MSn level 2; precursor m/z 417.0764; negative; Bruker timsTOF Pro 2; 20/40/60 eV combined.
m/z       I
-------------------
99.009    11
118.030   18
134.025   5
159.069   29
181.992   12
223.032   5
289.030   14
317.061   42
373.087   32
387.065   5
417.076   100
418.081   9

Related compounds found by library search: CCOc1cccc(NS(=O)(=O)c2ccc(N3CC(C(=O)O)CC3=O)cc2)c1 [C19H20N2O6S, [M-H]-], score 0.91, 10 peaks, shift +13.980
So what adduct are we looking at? [M-H]-
Calculate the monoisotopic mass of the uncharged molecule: 418.0835
Best-fit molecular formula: C19H18N2O7S
Fragment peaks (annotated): 373.087 C18H17N2O5S-, 317.061 C15H13N2O4S-, 289.030 C13H9N2O4S-, 159.069 C10H9NO-, 118.030 C7H4NO-
Predicted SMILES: O=C(O)C1CC(=O)N(c2ccc(S(=O)(=O)Nc3ccc4c(c3)OCCO4)cc2)C1
